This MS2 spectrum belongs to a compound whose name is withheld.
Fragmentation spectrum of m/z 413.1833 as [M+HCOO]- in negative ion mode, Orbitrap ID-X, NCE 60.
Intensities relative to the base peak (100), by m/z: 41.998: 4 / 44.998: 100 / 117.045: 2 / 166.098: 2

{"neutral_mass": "368.1848", "precursor_ion": "C21H25N4O5-", "fragments": "41.998 CNO-", "diagnostic_ions": "41.998 = cyanate", "formula": "C20H24N4O3", "rdbe": "11", "groups": "amide, benzene ring", "name": "4-{5-[cyclopentyl(acetamido)methyl]-1,2,4-oxadiazol-3-yl}-N-cyclopropylbenzamide", "smiles": "O=C(NC1CC1)c1ccc(-c2noc(C(NC(C)=O)C3CCCC3)n2)cc1"}
